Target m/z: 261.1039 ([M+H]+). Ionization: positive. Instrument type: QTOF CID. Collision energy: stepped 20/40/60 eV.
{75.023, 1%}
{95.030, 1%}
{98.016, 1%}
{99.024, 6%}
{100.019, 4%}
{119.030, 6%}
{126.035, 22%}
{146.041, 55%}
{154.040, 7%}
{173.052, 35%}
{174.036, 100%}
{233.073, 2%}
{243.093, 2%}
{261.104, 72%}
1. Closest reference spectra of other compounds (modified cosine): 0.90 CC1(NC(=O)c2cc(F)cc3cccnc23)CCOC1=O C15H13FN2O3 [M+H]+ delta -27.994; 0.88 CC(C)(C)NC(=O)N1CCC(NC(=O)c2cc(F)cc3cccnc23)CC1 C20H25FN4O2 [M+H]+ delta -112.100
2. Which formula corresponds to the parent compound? C14H13FN2O2
3. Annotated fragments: 174.036 C10H5FNO+, 173.052 C10H6FN2+, 146.041 C9H5FN+
4. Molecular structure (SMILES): c1(F)cc(C(=O)NC2CCOC2)c2ncccc2c1
